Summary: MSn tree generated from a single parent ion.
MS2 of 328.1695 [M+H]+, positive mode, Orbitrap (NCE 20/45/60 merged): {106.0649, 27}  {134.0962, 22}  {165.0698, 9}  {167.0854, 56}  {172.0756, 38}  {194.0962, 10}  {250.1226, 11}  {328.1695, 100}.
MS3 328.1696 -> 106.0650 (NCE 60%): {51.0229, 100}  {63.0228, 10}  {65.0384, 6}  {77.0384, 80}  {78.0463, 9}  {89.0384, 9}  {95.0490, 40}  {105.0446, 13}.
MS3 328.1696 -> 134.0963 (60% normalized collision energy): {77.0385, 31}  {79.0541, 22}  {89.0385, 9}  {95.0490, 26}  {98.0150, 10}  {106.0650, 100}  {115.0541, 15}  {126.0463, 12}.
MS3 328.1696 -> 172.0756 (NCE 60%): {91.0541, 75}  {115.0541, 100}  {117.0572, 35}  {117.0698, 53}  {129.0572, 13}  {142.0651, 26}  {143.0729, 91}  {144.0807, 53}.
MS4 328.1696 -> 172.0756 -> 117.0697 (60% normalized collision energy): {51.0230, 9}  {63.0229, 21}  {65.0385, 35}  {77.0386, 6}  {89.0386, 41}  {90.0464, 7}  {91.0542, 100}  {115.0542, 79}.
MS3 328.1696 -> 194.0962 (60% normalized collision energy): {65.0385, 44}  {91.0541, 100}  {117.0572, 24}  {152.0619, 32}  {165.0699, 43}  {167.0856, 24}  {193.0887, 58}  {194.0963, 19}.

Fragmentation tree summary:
C23H22NO+ -(C16H14O)-> C7H8N+
C23H22NO+ -(C14H10O)-> C9H12N+
C23H22NO+ -(C12H12)-> C11H10NO+ -(C2HNO)-> C9H9+
C23H22NO+ -(C9H10O)-> C14H12N+
MolecularFormula:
C23H21NO
SMILES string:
O=C(C(c1ccccc1)c1ccccc1)N1CCCc2ccccc21
